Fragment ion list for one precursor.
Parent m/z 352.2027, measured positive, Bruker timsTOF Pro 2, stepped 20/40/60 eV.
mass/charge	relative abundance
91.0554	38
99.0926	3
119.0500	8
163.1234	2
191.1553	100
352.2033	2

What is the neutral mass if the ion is [M+H]+? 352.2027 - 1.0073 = 351.1954 Da.
32 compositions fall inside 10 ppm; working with C21H25N3O2 (+2.1 ppm; RDBE 11).
Peak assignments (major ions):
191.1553 C12H19N2+, loss of C9H7NO2
119.0500 C8H7O+, loss of C13H19N3O
91.0554 C7H7+, loss of C14H19N3O2; benzyl/tropylium
Candidate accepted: O=C(NC1COc2ccccc21)N1CCCN(Cc2ccccc2)CC1, C21H25N3O2.
